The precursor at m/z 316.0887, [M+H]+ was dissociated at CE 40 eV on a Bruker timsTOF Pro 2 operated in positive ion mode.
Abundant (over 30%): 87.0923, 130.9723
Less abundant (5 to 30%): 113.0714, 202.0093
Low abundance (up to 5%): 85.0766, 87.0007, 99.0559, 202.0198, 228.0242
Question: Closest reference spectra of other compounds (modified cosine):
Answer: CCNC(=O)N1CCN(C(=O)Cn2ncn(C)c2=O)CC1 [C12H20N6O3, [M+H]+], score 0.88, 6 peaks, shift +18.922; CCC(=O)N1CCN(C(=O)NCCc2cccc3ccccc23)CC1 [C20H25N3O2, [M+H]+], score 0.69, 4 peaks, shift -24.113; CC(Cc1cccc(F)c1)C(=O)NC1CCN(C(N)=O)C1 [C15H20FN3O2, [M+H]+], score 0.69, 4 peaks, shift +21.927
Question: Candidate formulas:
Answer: C13H18ClN3O2S (+1.9 ppm), C8H13ClF3N7O (-2.5 ppm), C10H18FNO7S (+8.3 ppm); 58 CHNOPSFCl formulas within 10 ppm
Question: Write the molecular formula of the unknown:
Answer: C13H18ClN3O2S
Question: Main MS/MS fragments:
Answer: 202.0093 C8H9ClNOS+; 130.9723 C5H4ClS+; 113.0714 C5H9N2O+; 87.0923 C4H11N2+
Question: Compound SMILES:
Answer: CCNC(=O)N1CCN(C(=O)Cc2ccc(Cl)s2)CC1
